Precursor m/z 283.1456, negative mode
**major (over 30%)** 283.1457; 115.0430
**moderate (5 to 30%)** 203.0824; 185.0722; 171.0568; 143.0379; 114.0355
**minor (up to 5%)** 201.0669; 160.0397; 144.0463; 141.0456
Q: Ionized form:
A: [M-H]-
Q: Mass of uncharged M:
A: 284.1525
Q: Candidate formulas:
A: C8H22FN6O2P (+1.0 ppm), C17H20N2O2 (+1.4 ppm), C11H22F2N2O4 (-6.6 ppm), C11H25ClN2O4 (+9.1 ppm); 23 CHNOPSFCl formulas within 10 ppm
Q: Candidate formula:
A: C17H20N2O2
Q: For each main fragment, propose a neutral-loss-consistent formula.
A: 203.0824 C11H11N2O2-; 185.0722 C11H9N2O-; 171.0568 C10H7N2O-; 115.0430 C8H5N-; 114.0355 C8H4N-
Q: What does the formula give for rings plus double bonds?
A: 9
Q: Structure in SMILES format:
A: O=C(c1ccc2cc[nH]c2c1)N1CCOC2CCCCC21
Q: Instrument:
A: Bruker timsTOF Pro 2
Q: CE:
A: 40 eV
Q: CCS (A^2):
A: 172.3
